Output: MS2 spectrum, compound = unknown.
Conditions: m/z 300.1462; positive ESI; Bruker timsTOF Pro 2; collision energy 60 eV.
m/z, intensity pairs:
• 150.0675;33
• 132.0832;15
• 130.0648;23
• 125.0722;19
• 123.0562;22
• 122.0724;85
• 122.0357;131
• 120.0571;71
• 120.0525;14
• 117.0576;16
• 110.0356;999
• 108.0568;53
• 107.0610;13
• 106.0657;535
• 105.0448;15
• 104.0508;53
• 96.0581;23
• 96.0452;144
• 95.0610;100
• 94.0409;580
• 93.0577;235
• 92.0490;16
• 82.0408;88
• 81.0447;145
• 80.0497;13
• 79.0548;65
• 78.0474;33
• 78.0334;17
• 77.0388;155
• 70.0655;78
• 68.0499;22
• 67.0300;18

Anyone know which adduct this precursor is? [M+H]+. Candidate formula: C15H17N5O2. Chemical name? 3-methyl-3-(2-oxo-1-phenylpyrrolidin-3-yl)-1-(1H-pyrazol-4-yl)urea. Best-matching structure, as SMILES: C1(N(C)C(=O)Nc2cn[nH]c2)CCN(c2ccccc2)C1=O.
